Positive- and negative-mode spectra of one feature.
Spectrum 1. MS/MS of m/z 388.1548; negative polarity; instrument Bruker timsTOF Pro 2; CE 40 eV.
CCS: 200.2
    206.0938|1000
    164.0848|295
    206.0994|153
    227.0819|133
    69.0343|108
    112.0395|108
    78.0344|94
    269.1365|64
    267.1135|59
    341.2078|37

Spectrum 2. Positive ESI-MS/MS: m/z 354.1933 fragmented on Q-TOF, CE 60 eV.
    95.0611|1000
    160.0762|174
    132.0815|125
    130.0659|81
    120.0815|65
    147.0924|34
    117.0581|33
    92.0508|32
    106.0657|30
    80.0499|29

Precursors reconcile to 353.1854 from 388.1548 as [M+Cl]-, 353.1860 from 354.1933 as [M+H]+.
Which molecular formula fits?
C19H23N5O2
What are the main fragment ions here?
from the [M+H]+ precursor, 160.0762 C10H10NO+, 132.0815 C9H10N+, 130.0659 C9H8N+, 120.0815 C8H10N+, 95.0611 C5H7N2+
Putative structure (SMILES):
Cn1cc(CNC(=O)C2CCC(=O)N(C3CC3)C2c2ccncc2)cn1
Best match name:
(2S,3S)-1-cyclopropyl-N-[(1-methyl-1H-pyrazol-4-yl)methyl]-6-oxo-2-(pyridin-4-yl)piperidine-3-carboxamide
